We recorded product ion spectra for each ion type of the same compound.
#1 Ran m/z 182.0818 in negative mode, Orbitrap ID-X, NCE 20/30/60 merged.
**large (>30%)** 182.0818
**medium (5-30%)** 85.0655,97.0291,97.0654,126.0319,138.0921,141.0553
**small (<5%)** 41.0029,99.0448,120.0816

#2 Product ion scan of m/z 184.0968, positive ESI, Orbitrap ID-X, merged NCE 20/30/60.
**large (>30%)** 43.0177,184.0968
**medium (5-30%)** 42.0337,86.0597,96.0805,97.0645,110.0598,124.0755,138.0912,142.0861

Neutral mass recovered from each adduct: 183.0891 from 182.0818 as [M-H]-; 183.0895 from 184.0968 as [M+H]+.
Deduce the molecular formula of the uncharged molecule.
C9H13NO3
Q: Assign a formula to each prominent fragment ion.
from the [M+H]+ precursor, 142.0861 C7H12NO2+; 124.0755 C7H10NO+; 110.0598 C6H8NO+; 96.0805 C6H10N+; 43.0177 C2H3O+
Identify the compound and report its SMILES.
Cc1noc(C)c1CC(C)C(=O)O
